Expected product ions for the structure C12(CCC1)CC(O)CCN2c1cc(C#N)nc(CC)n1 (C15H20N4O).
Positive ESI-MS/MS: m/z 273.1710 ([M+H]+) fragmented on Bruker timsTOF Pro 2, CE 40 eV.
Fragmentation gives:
79.029:72 79.054:40 91.054:22 94.040:20 106.040:219 149.083:82 160.087:65 161.083:999 172.087:45 175.099:21 187.098:31 205.109:157 227.129:90 245.140:23
Ion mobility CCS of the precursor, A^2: 168.6
